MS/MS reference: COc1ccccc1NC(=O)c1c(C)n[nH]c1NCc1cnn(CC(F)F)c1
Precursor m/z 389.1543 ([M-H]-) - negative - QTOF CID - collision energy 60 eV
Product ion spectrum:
strong (>30%): 107.038 116.025 [C6H2N3-] 134.029 185.047 [C9H5N4O-] 213.079 [C11H9N4O-]
medium (5-30%): 95.049 [C6H7O-] 96.057 106.041 [C5H4N3-] 108.057 [C5H6N3-] 122.036 [C5H4N3O-] 124.052 [C5H6N3O-] 141.020 143.036 144.020 157.052 [C8H5N4-] 171.031 185.070 [C11H9N2O-] 186.068 200.058 [C9H6N5O-] 241.073 [C12H9N4O2-]
Ion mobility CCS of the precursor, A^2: 191.9
